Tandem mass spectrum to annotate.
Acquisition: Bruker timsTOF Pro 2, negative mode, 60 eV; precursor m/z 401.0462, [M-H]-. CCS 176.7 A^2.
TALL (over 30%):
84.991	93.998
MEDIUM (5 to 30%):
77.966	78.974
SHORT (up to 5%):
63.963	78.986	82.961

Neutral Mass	402.0531
Precursor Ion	C13H16F3N2O5S2-
Fragments	93.998 CH4NO2S-, 84.991 CF3O-, 78.986 CH3O2S-, 78.974 HNO2S-, 77.966 NO2S-
Formula	C13H17F3N2O5S2
Rdbe	5
Groups	sulfonamide, benzene ring, piperidine, trifluoromethyl
Smiles	FC(F)(F)Oc1ccccc1S(=O)(=O)N1CCCC(NS(C)(=O)=O)C1
